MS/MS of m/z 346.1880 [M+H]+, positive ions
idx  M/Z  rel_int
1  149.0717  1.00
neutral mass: 345.1801
candidate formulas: C16H31Cl2F2N (+1.6 ppm), C17H23N5O3 (+1.8 ppm), C11H25F2N5O5 (-4.8 ppm), C15H20FN9 (-5.3 ppm); 37 CHNOPSFCl formulas within 10 ppm
formula: C17H23N5O3
fragments: 149.0717 C8H9N2O+
groups: amide, morpholine, pyrazole
smiles: CC(C)c1nnc(C2COCCN2C(=O)c2cnn3c2CCCC3)o1
instrument: Bruker timsTOF Pro 2
collision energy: 20 eV
ccs: 185.4
